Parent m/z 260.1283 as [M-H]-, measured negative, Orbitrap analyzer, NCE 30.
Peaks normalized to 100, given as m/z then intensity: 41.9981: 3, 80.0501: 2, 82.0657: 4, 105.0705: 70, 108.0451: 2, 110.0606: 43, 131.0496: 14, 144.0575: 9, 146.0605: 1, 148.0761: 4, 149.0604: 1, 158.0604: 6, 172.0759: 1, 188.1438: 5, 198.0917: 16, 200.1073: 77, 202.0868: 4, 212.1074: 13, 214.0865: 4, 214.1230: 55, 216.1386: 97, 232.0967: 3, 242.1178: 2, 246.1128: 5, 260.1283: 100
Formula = C15H19NO3
Fragments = 216.1386 C14H18NO-, 214.1230 C14H16NO-, 212.1074 C14H14NO-, 200.1073 C13H14NO-, 198.0917 C13H12NO-, 131.0496 C9H7O-, 110.0606 C6H8NO-, 105.0705 C8H9-
Rdbe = 7
Smiles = Cc1cccc(C(=O)N2CCCCC2C(=O)O)c1C
Name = 1-(2,3-DIMETHYLBENZOYL)PIPERIDINE-2-CARBOXYLIC ACID
